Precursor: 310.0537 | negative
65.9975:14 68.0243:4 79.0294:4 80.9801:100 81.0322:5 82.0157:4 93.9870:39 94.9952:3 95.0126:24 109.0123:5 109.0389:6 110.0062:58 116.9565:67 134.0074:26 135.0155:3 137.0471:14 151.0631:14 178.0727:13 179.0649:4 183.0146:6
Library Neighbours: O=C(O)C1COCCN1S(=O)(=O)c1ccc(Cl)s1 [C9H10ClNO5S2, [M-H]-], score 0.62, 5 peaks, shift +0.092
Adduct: [M-H]-
Candidate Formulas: C12H14ClN5OS (+0.7 ppm), C17H11ClFN3 (-5.1 ppm), C11H11FN5O3P (+8.4 ppm); 60 CHNOPSFCl formulas within 10 ppm
Formula: C12H14ClN5OS
Groups: amide, tertiary amine, piperazine, thiophene, aryl chloride
Smiles: O=C(c1c[nH]nn1)N1CCN(Cc2ccc(Cl)s2)CC1
Name: 1-[(5-chlorothiophen-2-yl)methyl]-4-(1H-1,2,3-triazole-4-carbonyl)piperazine
Instrument: Bruker timsTOF Pro 2
Collision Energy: 60 eV
Ccs: 188.6
